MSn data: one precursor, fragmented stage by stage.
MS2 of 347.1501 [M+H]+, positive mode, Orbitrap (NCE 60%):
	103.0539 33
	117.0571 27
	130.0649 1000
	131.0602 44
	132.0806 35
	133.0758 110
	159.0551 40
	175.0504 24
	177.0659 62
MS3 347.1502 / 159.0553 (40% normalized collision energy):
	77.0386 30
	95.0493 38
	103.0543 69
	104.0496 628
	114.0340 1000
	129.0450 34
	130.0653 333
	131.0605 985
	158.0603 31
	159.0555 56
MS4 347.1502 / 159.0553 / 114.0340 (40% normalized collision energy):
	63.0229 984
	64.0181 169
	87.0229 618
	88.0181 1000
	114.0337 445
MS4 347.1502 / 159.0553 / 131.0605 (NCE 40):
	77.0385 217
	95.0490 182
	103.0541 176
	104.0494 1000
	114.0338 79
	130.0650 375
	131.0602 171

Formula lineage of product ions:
C20H19N4O2+, minus C11H12N2O gives C9H7N2O+, minus CH3NO gives C8H4N+
C20H19N4O2+, minus C11H12N2O gives C9H7N2O+, minus CO gives C8H7N2+
- Give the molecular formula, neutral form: C20H18N4O2
- 2D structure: CNC(=O)c1cc2cc(NC(=O)Cc3c[nH]c4ccccc34)ccc2[nH]1
